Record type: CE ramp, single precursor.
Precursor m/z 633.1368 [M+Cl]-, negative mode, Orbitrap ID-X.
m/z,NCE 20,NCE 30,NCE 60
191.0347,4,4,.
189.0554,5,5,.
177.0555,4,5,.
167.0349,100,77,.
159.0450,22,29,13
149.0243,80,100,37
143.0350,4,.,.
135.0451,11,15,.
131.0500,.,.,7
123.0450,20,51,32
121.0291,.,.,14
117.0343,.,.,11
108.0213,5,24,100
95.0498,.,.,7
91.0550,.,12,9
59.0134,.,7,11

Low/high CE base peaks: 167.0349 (C8H7O4-) / 108.0213 (C6H4O2-).
Annotated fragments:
167.0349 C8H7O4-, 159.0450 C10H7O2-, 149.0243 C8H5O3-, 135.0451 C8H7O2-, 123.0450 C7H7O2-, 121.0291 C7H5O2-, 117.0343 C8H5O-, 108.0213 C6H4O2-
Which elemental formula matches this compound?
C30H30O13
Based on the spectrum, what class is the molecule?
Lipids and lipid-like molecules > Saccharolipids
Any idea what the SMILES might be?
O=C1C=CC(O)(CC(=O)OCC2OC(OC(=O)CC3(O)C=CC(=O)C=C3)C(OC(=O)Cc3ccccc3)C(O)C2O)C=C1
Which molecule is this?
Jacaglabroside b
Found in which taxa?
Jacaranda glabra
